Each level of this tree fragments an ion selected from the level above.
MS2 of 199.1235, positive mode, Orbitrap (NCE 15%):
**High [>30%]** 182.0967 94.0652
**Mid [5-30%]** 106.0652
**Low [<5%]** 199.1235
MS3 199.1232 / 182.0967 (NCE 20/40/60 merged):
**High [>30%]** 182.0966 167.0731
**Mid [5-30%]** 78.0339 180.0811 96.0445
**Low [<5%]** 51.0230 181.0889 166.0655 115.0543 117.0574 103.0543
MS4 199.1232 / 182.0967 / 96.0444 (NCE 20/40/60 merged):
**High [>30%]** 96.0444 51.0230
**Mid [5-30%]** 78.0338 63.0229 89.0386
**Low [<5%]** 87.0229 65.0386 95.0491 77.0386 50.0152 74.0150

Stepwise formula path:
C13H15N2+, minus H3N gives C13H12N+
Which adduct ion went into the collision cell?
[M+H]+
Molecular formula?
C13H14N2
Record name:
Lanicemine
Enter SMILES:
NC(Cc1ccccn1)c1ccccc1
